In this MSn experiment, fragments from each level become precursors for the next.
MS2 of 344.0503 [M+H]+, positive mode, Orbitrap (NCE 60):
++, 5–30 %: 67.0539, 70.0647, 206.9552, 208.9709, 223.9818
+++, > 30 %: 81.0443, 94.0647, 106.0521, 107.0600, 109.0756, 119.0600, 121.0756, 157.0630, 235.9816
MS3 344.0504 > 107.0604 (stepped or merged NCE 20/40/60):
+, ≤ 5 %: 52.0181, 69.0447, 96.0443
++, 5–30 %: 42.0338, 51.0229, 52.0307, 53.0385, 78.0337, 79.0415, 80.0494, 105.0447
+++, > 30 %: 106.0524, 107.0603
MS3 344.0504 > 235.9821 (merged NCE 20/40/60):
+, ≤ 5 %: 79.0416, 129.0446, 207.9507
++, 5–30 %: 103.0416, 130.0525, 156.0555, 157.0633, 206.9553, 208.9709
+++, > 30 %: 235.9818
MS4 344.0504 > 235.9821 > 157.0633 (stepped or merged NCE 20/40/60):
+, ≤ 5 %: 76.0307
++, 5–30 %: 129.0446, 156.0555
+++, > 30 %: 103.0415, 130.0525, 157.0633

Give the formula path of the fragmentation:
C15H15BrN5+ -(C9H8BrN3)-> C6H7N2+
C15H15BrN5+ -(C6H8N2)-> C9H7BrN3+ -(Br)-> C9H7N3+
Formula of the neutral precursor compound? C15H14BrN5
Inferred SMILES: Brc1ccc2ncnc(N3CC(Cn4ccnc4)C3)c2c1
